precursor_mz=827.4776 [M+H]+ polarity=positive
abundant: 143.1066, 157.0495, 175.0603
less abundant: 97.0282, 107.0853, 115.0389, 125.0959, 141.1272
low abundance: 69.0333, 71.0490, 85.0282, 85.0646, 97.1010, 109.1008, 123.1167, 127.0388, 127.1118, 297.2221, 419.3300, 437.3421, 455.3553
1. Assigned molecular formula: C43H70O15
2. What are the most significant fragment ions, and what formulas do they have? 175.0603 C7H11O5+, 157.0495 C7H9O4+, 143.1066 C8H15O2+, 141.1272 C9H17O+, 125.0959 C8H13O+, 115.0389 C5H7O3+, 107.0853 C8H11+, 97.0282 C5H5O2+
3. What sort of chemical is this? Steroids and steroid derivatives / Steroidal glycosides
4. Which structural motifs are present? ester; alcohol; glycoside; steroid-type tetracycle
5. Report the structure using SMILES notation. CC(=O)OC1C(OC2CCC34CC35CCC3(C)C(C6(C)CCC(C(C)(C)O)O6)C(O)CC3(C)C5CC(OC3OC(CO)C(O)C(O)C3O)C4C2(C)C)OCC(O)C1O
6. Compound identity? Astragaloside II
7. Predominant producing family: Fabaceae
8. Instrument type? Orbitrap ID-X
9. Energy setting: NCE 20
